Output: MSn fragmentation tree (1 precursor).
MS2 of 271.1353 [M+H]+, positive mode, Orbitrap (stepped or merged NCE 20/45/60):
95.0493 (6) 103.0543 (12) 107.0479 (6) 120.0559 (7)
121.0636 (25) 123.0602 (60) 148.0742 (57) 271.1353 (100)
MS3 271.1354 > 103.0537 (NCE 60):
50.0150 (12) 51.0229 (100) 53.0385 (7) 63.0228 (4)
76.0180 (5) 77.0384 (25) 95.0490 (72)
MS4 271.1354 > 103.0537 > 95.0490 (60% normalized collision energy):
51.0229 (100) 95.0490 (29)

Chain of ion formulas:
C15H16FN4+ -(C7H9FN4)-> C8H7+
Q: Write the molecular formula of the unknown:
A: C15H15FN4
Q: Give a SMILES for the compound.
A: Cc1ccc(F)c(CNc2cnc3n[nH]c(C)c3c2)c1
